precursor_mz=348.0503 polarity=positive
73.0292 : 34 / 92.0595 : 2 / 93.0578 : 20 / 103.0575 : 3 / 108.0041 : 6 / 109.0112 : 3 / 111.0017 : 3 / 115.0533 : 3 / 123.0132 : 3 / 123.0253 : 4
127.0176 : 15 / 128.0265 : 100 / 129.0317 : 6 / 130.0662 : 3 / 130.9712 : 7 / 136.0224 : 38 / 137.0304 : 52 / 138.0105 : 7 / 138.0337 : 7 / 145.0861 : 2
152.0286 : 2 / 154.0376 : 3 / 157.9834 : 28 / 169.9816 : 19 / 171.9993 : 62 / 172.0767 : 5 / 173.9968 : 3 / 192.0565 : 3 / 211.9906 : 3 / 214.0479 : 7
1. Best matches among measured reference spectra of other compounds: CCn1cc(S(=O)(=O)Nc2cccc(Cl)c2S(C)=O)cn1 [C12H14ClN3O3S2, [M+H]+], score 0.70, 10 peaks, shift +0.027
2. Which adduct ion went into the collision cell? [M+H]+
3. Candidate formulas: C10H19FNO5PS2 (+1.1 ppm), C14H18ClNO3S2 (+3.9 ppm), C23H9NOS (+7.3 ppm), C8H15Cl2N5O6 (+8.9 ppm), C9H12F3N3O6S (+9.0 ppm); 107 CHNOPSFCl formulas within 10 ppm
4. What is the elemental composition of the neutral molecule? C14H18ClNO3S2
5. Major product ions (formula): 171.9993 C7H7ClNS+; 157.9834 C6H5ClNS+; 137.0304 C7H7NS+; 136.0224 C7H6NS+; 93.0578 C6H7N+
6. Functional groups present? amide, sulfone, thioether, benzene ring, aryl chloride
7. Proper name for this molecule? 1-(7-chloro-2-methyl-2,3,4,5-tetrahydro-1,5-benzothiazepin-5-yl)-3-methanesulfonylpropan-1-one
8. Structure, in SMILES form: CC1CCN(C(=O)CCS(C)(=O)=O)c2cc(Cl)ccc2S1
9. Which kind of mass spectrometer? Bruker timsTOF Pro 2
10. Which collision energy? 60 eV
